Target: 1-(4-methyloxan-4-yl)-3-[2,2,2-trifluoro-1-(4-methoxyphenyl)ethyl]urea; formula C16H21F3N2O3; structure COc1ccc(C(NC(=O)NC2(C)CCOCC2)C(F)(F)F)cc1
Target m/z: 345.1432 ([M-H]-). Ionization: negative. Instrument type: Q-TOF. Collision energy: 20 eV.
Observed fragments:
102.0355 (6), 134.0595 (9, C8H8NO-), 149.0265 (7), 164.0517 (100, C9H7FNO-), 184.0573 (32), 206.0504 (9), 275.1407 (23, C15H19N2O3-), 345.1446 (61, C16H20F3N2O3-)
